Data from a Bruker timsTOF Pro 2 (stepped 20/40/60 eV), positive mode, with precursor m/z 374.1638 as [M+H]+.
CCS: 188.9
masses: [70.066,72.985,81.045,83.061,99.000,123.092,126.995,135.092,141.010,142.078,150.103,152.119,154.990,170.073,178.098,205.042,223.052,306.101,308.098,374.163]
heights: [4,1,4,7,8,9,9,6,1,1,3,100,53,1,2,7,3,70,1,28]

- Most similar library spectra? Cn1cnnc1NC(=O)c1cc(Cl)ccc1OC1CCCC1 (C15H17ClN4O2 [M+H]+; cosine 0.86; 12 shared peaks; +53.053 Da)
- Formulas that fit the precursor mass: C20H24ClN3O2 (+2.2 ppm), C16H17F2N9 (-2.6 ppm), C10H25ClFN9OS (-2.7 ppm), C16H30Cl2FNO3 (-5.8 ppm); 74 CHNOPSFCl formulas within 10 ppm
- Best-fit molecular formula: C20H24ClN3O2
- What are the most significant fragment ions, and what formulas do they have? 306.101 C15H17ClN3O2+; 154.990 C7H4ClO2+; 152.119 C8H14N3+
- Proposed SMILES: O=C(c1cc(Cl)ccc1OC1CCCC1)N1CCCC(c2ccn[nH]2)C1
- Identified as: 1-[5-chloro-2-(cyclopentyloxy)benzoyl]-3-(1H-pyrazol-5-yl)piperidine
